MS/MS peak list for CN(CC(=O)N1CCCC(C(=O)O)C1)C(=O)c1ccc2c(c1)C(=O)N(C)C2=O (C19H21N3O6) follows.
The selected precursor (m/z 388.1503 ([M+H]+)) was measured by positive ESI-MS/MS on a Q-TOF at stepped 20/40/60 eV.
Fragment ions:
259.072	0.43
231.078	0.19
188.035	1.00
160.040	0.17
130.087	0.09
103.018	0.22
84.083	0.03
75.024	0.05
